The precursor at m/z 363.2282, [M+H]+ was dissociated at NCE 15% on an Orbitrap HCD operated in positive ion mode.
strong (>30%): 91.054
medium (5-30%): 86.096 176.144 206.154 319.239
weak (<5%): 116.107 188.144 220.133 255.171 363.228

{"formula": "C20H30N2O4", "precursor_ion": "C20H31N2O4+", "class": "Carboxylic acids and derivatives / Amino acids, peptides, and analogues", "smiles": "CCC(C)C(NC(=O)OCc1ccccc1)C(=O)NC(C=O)CC(C)C", "name": "Z-Ile-Leu-aldehyde"}
